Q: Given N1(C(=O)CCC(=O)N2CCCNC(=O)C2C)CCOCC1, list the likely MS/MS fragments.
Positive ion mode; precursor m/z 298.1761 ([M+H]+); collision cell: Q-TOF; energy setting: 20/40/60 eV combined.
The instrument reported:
211.108 (100, C10H15N2O3+), 170.082 (45, C8H12NO3+), 298.176 (31, C14H24N3O4+), 139.087 (13, C7H11N2O+), 142.088 (10, C7H12NO2+), 84.081 (8, C5H10N+), 140.072 (7, C7H10NO2+), 183.113 (5, C9H15N2O2+), 114.055 (3, C5H8NO2+), 70.029 (2, C3H4NO+)
